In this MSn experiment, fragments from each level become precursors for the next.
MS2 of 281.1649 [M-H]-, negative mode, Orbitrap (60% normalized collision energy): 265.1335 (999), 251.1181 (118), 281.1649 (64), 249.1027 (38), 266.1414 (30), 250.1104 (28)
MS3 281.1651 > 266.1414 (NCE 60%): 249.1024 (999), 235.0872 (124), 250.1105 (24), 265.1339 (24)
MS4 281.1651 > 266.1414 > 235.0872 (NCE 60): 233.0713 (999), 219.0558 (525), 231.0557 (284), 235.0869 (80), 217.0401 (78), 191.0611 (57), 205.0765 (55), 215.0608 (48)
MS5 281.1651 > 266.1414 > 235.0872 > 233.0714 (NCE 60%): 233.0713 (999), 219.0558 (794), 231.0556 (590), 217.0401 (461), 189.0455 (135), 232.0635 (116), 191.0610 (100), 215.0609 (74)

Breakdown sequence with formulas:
C18H21N2O- -(CH3)-> C17H18N2O- -(C2H7)-> C15H11N2O- -(H2)-> C15H9N2O-
Question: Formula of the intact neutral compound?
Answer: C18H22N2O
Question: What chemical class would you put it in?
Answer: Benzene and substituted derivatives / Phenylpropanes
Question: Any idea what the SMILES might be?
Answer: N#CC(C#N)=Cc1cc(C(C)(C)C)c(O)c(C(C)(C)C)c1
Question: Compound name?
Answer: Malonoben
